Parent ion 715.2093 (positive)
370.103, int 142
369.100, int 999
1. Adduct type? [2M+Na]+
2. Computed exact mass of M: 346.1100
3. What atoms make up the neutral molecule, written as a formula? C16H18N4O3S
4. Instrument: Bruker timsTOF Pro 2
5. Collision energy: 60 eV
6. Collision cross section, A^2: 235.0
